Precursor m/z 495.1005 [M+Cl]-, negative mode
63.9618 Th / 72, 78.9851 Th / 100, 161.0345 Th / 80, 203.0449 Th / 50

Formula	C22H24N2O7S
Name	Apremilast
Smiles	c12c(NC(C)=O)cccc1C(=O)N(C(CS(C)(=O)=O)c1ccc(OC)c(OCC)c1)C2=O
Instrument	Orbitrap ID-X
Collision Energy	NCE 60
